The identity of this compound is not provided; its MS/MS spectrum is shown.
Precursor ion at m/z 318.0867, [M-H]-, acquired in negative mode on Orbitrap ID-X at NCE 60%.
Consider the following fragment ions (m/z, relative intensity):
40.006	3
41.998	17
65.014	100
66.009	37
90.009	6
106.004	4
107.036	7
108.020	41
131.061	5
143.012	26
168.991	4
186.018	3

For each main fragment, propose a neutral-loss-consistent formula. 143.012 C4H4ClN4-; 107.036 C4H3N4-; 90.009 C4N3-; 66.009 C2N3-; 41.998 CNO-
What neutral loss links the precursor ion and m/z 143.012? C9H9N3O
Diagnostic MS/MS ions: 41.998 = cyanate
Composition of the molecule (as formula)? C13H14ClN7O
Functional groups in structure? amide, aniline nitrogen, guanidine, benzene ring, aryl chloride
Structure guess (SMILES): Nc1nc(N)c(Cl)nc1C(=O)NC(N)=NCc1ccccc1
Name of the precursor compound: Benzamil
